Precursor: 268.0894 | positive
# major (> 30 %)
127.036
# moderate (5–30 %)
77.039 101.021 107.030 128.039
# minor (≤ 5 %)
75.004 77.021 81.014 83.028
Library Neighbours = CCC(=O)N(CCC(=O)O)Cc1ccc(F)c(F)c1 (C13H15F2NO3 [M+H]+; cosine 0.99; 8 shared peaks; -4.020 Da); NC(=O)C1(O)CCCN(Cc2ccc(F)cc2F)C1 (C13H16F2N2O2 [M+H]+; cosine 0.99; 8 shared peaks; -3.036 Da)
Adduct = [M+H]+
Neutral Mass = 267.0819
Candidate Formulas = C12H11F2N3O2 (+0.7 ppm), C13H15FNO2P (-1.2 ppm), C6H13F4N3O4 (-7.8 ppm); 20 CHNOPSFCl formulas within 10 ppm
Formula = C12H11F2N3O2
Smiles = C(C(=O)NC(C)c1ncon1)c1c(F)cccc1F
Instrument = Bruker timsTOF Pro 2
Collision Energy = 60 eV
Ccs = 150.9
